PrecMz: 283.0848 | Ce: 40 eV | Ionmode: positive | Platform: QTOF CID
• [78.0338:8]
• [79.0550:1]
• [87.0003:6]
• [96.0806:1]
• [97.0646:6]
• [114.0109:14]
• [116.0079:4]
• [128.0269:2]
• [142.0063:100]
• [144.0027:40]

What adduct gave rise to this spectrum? [M+H-H2O]+. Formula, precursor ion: C13H16ClN2O3+. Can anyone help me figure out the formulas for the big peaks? 142.0063 C6H5ClNO+, 114.0109 C5H5ClN+, 78.0338 C5H4N+. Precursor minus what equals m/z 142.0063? C7H11NO2. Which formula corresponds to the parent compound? C13H17ClN2O4. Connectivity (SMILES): Cn1cc(Cl)cc1C(=O)NCC1(C(=O)O)CCOCC1.
